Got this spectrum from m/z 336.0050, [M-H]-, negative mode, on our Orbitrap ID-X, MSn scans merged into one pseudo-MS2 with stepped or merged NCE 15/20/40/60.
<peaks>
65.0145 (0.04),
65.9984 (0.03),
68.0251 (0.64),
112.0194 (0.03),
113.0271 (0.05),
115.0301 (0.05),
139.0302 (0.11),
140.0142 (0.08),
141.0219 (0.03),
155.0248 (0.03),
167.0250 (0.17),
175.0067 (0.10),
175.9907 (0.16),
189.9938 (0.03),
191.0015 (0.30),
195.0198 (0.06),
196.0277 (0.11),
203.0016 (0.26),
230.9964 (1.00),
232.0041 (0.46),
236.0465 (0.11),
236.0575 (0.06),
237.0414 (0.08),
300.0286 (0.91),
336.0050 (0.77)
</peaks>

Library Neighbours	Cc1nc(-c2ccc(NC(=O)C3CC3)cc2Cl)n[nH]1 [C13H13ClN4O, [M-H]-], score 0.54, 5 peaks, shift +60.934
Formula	C13H9Cl2N5O2
Fragments	300.0286 C13H7ClN5O2-, 230.9964 C11H4ClN2O2-, 203.0016 C10H4ClN2O-, 175.9907 C9H3ClNO-, 68.0251 C2H2N3-
Neutral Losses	ClH (hydrogen chloride) to 300.0286
Smiles	Cc1onc(-c2c(Cl)cccc2Cl)c1C(=O)Nn1cnnc1
